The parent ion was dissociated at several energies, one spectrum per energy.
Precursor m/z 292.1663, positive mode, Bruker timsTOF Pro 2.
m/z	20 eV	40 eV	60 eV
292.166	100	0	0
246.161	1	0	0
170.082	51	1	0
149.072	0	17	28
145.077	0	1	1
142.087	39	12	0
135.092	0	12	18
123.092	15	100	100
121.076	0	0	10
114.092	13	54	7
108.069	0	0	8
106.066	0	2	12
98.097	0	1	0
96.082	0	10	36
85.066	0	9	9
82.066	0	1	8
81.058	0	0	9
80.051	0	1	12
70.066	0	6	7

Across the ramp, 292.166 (C15H22N3O3+) is the base peak at the low end and 123.092 (C7H11N2+) at the high end.
Question: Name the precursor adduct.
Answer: [M+H]+
Question: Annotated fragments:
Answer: 170.082 C8H12NO3+, 149.072 C8H9N2O+, 142.087 C7H12NO2+, 135.092 C8H11N2+, 123.092 C7H11N2+, 121.076 C7H9N2+, 114.092 C6H12NO+, 106.066 C7H8N+
Question: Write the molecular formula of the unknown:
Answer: C15H21N3O3
Question: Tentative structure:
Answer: Cc1ccc(NC(=O)CN2CCCCC(O)C2=O)c(C)n1
